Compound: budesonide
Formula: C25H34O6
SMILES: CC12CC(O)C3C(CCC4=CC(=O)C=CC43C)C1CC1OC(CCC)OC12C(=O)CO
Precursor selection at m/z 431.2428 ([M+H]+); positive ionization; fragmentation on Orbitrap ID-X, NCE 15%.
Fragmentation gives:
strong (>30%): 147.080 [C10H11O+] 171.081 [C12H11O+] 173.096 [C12H13O+] 225.128 [C16H17O+] 227.144 [C16H19O+] 305.154 [C21H21O2+] 323.165 [C21H23O3+] 413.234 [C25H33O5+]
